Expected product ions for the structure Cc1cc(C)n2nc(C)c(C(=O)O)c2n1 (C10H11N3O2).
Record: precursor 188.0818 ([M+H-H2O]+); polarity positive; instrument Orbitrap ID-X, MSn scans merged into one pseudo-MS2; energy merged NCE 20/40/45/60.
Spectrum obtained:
mz 188.0817 intens 100 | mz 133.0758 intens 73 | mz 67.0288 intens 38
mz 125.0707 intens 33 | mz 42.0338 intens 18 | mz 160.0867 intens 18
mz 66.0336 intens 17 | mz 93.0445 intens 16 | mz 65.0383 intens 14
mz 92.0492 intens 10 | mz 82.0650 intens 10 | mz 80.0492 intens 9
mz 134.0711 intens 9 | mz 107.0601 intens 8 | mz 53.0384 intens 5
mz 68.0128 intens 4
